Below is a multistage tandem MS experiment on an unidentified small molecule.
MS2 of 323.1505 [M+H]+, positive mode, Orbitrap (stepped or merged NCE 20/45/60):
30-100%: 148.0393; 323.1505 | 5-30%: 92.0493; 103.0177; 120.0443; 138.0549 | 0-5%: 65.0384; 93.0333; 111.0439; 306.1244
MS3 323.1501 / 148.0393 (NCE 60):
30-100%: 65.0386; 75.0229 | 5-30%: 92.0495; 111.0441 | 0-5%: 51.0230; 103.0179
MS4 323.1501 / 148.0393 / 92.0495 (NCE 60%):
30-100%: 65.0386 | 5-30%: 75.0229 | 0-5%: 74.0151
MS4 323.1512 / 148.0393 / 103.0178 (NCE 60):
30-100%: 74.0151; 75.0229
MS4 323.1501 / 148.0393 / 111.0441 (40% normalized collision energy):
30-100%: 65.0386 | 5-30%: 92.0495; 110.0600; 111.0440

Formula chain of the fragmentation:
C18H19N4O2+, minus C10H13N3 gives C8H6NO2+, minus C2O2 gives C6H6N+
C18H19N4O2+, minus C10H13N3 gives C8H6NO2+, minus CH3NO gives C7H3O+
1. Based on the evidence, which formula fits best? C18H18N4O2
2. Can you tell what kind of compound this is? Benzimidazoles
3. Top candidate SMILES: CCCn1c(NC(=O)c2cccc(C(N)=O)c2)nc2ccccc21
4. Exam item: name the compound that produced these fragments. Takinib
